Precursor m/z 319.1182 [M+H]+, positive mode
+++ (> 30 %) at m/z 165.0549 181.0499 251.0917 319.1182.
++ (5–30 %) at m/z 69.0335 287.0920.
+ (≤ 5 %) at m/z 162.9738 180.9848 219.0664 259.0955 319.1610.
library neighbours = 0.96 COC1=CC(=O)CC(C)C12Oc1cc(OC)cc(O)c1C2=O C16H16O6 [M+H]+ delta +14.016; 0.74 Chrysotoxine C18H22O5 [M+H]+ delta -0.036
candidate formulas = C9H20ClFN4O5 (+0.9 ppm), C17H18O6 (+1.8 ppm), C15H20F2O3S (+2.5 ppm), C15H23FO2S2 (-4.5 ppm); 29 CHNOPSFCl formulas within 5 ppm
formula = C17H18O6
neutral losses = CH4O (methanol) to 287.0920
class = Organoheterocyclic compounds / Benzofurans
np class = Polyketides; Aromatic polyketides
smiles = COC1=CC(=O)CC(C)C12Oc1cc(OC)cc(OC)c1C2=O
name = Dechlorogriseofulvin
instrument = Orbitrap ID-X
collision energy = NCE 20
